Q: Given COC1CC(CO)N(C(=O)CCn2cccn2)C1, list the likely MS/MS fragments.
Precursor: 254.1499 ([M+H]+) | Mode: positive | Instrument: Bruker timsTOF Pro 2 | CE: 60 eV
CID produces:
67.0421 166 C4H5N+
69.0452 323 C3H5N2+
70.0293 66 C3H4NO+
80.0498 288 C5H6N+
81.0445 48 C4H5N2+
82.0292 84 C4H4NO+
82.0654 999 C5H8N+
100.0396 60 C4H6NO2+
100.0762 254 C5H10NO+
114.0919 229 C6H12NO+
132.1034 71 C6H14NO2+
168.1015 48 C9H14NO2+
